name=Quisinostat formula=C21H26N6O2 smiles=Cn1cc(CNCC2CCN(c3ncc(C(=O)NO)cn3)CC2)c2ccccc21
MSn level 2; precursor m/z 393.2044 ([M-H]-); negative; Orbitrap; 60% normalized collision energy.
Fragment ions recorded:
strong (>30%): 57.9930 [CNO2-]
medium (5-30%): 41.9981 [CNO-]
weak (<5%): 108.0437 [C4H4N4-] 121.0515 [C5H5N4-] 130.0658 [C9H8N-] 134.0594 [C6H6N4-]
